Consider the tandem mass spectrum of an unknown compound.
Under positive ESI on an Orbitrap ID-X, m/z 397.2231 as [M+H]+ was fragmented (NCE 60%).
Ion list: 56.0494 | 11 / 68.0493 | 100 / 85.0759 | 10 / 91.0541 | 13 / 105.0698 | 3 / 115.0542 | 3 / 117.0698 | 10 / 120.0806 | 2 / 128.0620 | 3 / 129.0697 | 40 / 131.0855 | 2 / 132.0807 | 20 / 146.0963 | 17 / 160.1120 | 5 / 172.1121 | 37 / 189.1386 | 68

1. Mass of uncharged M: 396.2161
2. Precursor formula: C22H29N4O3+
3. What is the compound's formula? C22H28N4O3
4. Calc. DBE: 11
5. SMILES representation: CC(C(=O)N1CCN(C(=O)c2ccco2)CC1)N1CC(N)C(c2ccccc2)C1
